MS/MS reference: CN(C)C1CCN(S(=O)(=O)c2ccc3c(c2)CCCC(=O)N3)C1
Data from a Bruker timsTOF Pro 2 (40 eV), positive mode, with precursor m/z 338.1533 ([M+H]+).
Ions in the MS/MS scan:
(84.082 197) = C5H10N+ | (85.077 211) = C4H9N2+ | (86.085 149) = C4H10N2+ | (98.098 246) = C6H12N+ | (118.066 392) = C8H8N+ | (132.081 386) = C9H10N+ | (133.066 324) | (148.077 334) = C9H10NO+ | (160.077 871) = C10H10NO+ | (176.072 349) | (224.038 999) = C10H10NO3S+ | (338.154 338) = C16H24N3O3S+
